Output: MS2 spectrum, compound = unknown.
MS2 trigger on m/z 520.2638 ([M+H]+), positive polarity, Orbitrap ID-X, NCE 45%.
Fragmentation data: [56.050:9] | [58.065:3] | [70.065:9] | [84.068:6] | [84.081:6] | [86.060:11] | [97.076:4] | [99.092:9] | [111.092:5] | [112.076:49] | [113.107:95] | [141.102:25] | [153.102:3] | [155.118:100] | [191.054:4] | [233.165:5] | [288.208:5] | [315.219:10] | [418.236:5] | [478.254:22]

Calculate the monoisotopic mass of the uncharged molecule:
519.2570
Any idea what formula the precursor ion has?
C25H33F3N7O2+
Give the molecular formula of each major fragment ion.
478.254 C23H31F3N7O+; 155.118 C8H15N2O+; 141.102 C7H13N2O+; 113.107 C6H13N2+; 112.076 C6H10NO+
Suggest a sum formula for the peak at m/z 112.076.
C6H10NO+
Losses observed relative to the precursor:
C2H2O (ketene) to 478.254
Diagnostic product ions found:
84.081 = tetrahydropyridinium (piperidine type)
Formula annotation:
C25H32F3N7O2
What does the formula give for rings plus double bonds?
12
Q: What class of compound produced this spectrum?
Piperidines / Phenylpiperidines
Functional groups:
amide, tertiary amine, benzene ring, piperidine, piperazine, trifluoromethyl
Annotated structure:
C1(c2ccc(OCCN3CCN(C(C)=O)CC3)cc2)CCN(C2=Nn3c(nnc3C(F)(F)F)CC2)CC1
